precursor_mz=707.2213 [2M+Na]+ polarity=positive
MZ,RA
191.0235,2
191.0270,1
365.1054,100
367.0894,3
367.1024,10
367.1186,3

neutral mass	342.1150
formula	C17H18N4O2S
instrument	Bruker timsTOF Pro 2
collision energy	stepped 20/40/60 eV
ccs	269.8
